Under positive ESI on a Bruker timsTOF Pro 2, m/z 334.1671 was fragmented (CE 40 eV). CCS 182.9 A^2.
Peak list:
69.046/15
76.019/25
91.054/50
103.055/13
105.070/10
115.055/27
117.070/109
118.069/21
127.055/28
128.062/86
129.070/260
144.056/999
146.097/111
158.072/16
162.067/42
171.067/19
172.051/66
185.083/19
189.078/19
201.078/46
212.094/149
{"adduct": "[M+H]+", "formula": "C19H19N5O", "smiles": "NC1CN(C(=O)c2cc(-n3cccn3)ccn2)CC1c1ccccc1", "name": "(3S,4R)-4-phenyl-1-[4-(1H-pyrazol-1-yl)pyridine-2-carbonyl]pyrrolidin-3-amine"}
